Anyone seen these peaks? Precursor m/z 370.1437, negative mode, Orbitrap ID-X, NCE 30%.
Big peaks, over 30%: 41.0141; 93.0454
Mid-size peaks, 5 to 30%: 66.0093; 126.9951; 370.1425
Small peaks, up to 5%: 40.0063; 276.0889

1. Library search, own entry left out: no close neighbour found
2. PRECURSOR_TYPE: [M-H]-
3. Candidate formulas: C19H22ClN5O (-0.8 ppm), C11H26ClN7O3S (+0.9 ppm), C14H19F2N7O3 (-2.1 ppm), C14H22ClF4N5 (+2.7 ppm), C18H26ClNO5 (+2.8 ppm); 38 CHNOPSFCl formulas within 5 ppm
4. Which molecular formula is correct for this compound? C19H22ClN5O
5. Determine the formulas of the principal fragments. 126.9951 C6H4ClO-, 93.0454 C5H5N2-, 66.0093 C2N3-, 41.0141 CHN2-
6. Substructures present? nitrile; guanidine; benzene ring; pyridine; aryl chloride
7. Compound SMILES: N#CNC(=NCCCCCCOc1ccc(Cl)cc1)Nc1ccncc1
